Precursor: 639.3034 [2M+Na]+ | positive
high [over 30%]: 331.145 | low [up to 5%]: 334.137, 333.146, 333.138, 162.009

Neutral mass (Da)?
308.1558
Elemental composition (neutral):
C16H24N2O2S
MS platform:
Bruker timsTOF Pro 2
Which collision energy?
stepped 20/40/60 eV
CCS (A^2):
243.7
